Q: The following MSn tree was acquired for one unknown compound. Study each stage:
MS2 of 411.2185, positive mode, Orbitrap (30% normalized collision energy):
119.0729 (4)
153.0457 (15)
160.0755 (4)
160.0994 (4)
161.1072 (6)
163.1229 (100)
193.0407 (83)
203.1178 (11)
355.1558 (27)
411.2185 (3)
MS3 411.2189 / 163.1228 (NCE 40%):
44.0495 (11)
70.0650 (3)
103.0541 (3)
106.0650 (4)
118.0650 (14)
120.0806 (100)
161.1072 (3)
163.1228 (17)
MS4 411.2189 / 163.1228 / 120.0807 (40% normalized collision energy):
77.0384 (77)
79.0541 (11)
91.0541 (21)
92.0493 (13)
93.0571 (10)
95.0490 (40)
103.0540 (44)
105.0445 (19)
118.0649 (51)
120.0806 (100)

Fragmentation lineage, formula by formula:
C23H28FN4O2+, minus C13H13FN2O2 gives C10H15N2+, minus C2H5N gives C8H10N+
- In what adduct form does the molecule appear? [M+H]+
- Chemical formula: C23H27FN4O2
- Substance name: 2-TERT-BUTYL-6-FLUORO-1-[2-OXO-2-(4-PHENYLPIPERAZIN-1-YL)ETHYL]-2,3-DIHYDRO-1H-INDAZOL-3-ONE
- Inferred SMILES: CC(C)(C)n1c(=O)c2ccc(F)cc2n1CC(=O)N1CCN(c2ccccc2)CC1
